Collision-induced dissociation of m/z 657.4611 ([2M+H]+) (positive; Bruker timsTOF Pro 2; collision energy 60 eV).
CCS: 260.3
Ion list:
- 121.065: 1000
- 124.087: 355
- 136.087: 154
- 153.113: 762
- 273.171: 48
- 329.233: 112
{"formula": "C19H28N4O", "precursor_ion": "C38H57N8O2+", "smiles": "CC(NCc1nnc2n1CCCC2)c1ccc(OC(C)(C)C)cc1"}
